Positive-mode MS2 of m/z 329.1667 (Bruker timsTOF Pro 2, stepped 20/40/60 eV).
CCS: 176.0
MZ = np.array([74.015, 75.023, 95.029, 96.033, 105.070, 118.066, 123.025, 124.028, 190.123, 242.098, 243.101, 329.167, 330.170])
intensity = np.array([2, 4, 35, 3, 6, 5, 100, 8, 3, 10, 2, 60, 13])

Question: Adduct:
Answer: [M+H]+
Question: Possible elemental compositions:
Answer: C19H21FN2O2 (+2.2 ppm), C22H20N2O (+5.7 ppm), C14H27F2O4P (-6.3 ppm), C13H26ClFN2O4 (+8.9 ppm); 42 CHNOPSFCl formulas within 10 ppm
Question: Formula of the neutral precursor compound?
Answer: C19H21FN2O2
Question: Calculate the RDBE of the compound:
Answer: 10
Question: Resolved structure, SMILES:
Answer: O=C(NCc1ccccc1CN1CCOCC1)c1ccc(F)cc1
